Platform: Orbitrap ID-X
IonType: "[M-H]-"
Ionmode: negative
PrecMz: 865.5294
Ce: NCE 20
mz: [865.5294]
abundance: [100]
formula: C47H78O14
precursor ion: C47H77O14-
rdbe: 9
